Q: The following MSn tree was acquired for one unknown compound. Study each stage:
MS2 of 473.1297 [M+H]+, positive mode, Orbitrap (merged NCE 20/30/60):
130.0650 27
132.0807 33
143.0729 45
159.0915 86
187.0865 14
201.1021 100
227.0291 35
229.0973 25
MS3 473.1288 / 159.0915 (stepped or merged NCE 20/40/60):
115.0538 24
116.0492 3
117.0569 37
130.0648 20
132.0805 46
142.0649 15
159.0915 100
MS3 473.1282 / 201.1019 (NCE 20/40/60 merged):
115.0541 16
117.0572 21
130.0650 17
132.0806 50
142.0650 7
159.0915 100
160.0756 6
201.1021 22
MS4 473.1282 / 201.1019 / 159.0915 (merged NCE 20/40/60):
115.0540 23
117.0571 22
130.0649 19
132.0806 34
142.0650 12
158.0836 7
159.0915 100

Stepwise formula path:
C22H19F6N2O3+, minus C12H8F6O3 gives C10H11N2+
C22H19F6N2O3+, minus C10H6F6O2 gives C12H13N2O+, minus C2H2O gives C10H11N2+
Which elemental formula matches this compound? C22H18F6N2O3
Structural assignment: CC(=O)NC(Cc1c[nH]c2ccccc12)C(=O)OCc1cc(C(F)(F)F)cc(C(F)(F)F)c1
